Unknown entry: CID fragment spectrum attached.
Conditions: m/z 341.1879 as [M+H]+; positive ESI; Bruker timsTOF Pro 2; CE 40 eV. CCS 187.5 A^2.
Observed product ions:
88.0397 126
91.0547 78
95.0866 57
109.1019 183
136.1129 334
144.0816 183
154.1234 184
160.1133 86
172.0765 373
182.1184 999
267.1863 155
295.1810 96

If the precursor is [M+H]+, then M = 341.1879 - 1.0073 = 340.1806 Da.
10 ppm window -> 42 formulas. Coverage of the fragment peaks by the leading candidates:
C20H24N2O3 +5.7 ppm, 100%
C10H22F2N8O3 +6.9 ppm, 91%
C14H25N6O2P +8.7 ppm, 100%
Equal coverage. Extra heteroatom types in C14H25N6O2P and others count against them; C20H24N2O3 stands (+5.7 ppm, RDBE 10).
Sub-formulas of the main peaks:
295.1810 C19H23N2O+, loss of formic acid (or H2O + CO) (CH2O2)
267.1863 C18H23N2+, loss of C2H2O3
182.1184 C10H16NO2+, loss of C10H9NO
172.0765 C11H10NO+, loss of C9H15NO2
154.1234 C9H16NO+, loss of C11H9NO2
144.0816 C10H10N+, loss of C10H15NO3
136.1129 C9H14N+, loss of C11H11NO3
109.1019 C8H13+, loss of C12H12N2O3
88.0397 C3H6NO2+, loss of C17H19NO
Cleavage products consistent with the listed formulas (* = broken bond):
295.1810 *C1CC2CCCCC2N1Cc1cc(-c2ccc(C)cc2)no1
182.1184 *CN1C(C(=O)O)CC2CCCCC21
172.0765 *Cc1cc(-c2ccc(C)cc2)no1
154.1234 *C(=O)C1CC2CCCCC2N1*
Final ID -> Cc1ccc(-c2cc(CN3C(C(=O)O)CC4CCCCC43)on2)cc1 | C20H24N2O3
